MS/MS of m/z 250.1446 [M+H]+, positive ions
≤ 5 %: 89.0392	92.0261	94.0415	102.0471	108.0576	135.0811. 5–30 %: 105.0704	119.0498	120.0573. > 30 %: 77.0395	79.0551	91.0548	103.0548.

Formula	C14H19NO3
Fragments	103.0548 C8H7+; 91.0548 C7H7+; 77.0395 C6H5+
Groups	carboxylic acid; methoxy; tertiary amine; benzene ring; pyrrolidine
Smiles	COc1ccc(CCN2CCCC2C(=O)O)cc1
Name	(2R)-1-[2-(4-methoxyphenyl)ethyl]pyrrolidine-2-carboxylic acid
Instrument	Bruker timsTOF Pro 2
Collision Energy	60 eV
Ccs	156.4
